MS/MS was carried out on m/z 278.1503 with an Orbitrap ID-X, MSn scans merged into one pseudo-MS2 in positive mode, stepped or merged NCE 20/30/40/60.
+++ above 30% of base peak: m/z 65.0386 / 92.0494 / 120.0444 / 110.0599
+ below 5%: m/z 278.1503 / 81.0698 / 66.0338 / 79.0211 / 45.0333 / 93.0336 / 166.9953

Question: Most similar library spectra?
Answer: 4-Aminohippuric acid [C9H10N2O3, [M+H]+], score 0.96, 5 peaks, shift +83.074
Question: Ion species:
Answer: [M+NH4]+
Question: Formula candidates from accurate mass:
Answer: C14H16N2O3 (+1.5 ppm), C9H19F3N2OS (-2.1 ppm), C12H18F2N2S (+2.3 ppm); 10 CHNOPSFCl formulas within 5 ppm
Question: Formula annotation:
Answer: C14H16N2O3
Question: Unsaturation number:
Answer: 8
Question: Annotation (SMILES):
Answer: c1ccc2c(c1NC(=O)C1(C)COC1)CN(C)C2=O
